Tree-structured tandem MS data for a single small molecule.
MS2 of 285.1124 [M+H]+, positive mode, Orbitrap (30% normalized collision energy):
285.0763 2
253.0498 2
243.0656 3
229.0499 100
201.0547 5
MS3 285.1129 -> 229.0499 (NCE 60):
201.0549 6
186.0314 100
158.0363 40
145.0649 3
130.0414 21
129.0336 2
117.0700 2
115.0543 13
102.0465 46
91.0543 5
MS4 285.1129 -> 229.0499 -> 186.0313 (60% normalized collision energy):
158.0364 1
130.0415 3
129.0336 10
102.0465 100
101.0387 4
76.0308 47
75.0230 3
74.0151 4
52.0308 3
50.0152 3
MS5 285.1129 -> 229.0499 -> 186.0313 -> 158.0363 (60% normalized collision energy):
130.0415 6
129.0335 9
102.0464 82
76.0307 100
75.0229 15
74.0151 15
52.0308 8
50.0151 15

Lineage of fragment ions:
C17H17O4+ -(C4H8)-> C13H9O4+ -(C2H3O)-> C11H6O3+ -(CO)-> C10H6O2+
Question: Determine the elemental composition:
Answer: C17H16O4
Question: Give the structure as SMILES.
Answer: COc1c2ccoc2c(CC=C(C)C)c2oc(=O)ccc12
Question: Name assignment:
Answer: Swietenocoumarin B
Question: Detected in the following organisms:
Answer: Dorstenia gigas, Chloroxylon faho
